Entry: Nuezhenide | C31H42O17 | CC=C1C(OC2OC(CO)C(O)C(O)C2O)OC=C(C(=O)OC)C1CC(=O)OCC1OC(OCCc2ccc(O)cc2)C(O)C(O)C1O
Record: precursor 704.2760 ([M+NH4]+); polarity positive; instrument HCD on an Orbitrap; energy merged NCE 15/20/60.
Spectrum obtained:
67.0541 / 2 <C5H7+>, 95.0490 / 46 <C6H7O+>, 121.0647 / 4 <C8H9O+>, 123.0439 / 13 <C7H7O2+>, 151.0390 / 56 <C8H7O3+>, 165.0548 / 100 <C9H9O3+>, 193.0497 / 10 <C10H9O4+>, 207.0654 / 10 <C11H11O4+>
211.0602 / 3 <C10H11O5+>, 225.0760 / 40 <C11H13O5+>, 369.1182 / 12 <C17H21O9+>, 387.1284 / 3 <C17H23O10+>
